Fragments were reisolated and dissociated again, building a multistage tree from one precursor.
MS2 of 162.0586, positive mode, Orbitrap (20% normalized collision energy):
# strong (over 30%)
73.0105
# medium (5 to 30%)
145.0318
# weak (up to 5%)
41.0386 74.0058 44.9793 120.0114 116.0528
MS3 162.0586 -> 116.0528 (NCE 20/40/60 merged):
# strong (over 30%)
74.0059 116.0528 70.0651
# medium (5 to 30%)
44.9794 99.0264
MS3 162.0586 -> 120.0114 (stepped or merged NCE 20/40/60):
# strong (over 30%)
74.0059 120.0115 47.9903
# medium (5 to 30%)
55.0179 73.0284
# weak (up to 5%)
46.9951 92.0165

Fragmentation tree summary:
C6H12NO2S+ -(CH2O2)-> C5H10NS+
C6H12NO2S+ -(C3H6)-> C3H6NO2S+
- What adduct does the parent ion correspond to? [M+H]+
- What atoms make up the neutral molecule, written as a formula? C6H11NO2S
- Ontology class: Amino acids, peptides, and analogues
- What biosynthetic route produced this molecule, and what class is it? Amino acids and Peptides; Small peptides; Aminoacids
- Give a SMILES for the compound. C=CCSCC(N)C(=O)O
- Name: S-allyl-L-cysteine
- Known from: Allium sativum, Allium tuberosum
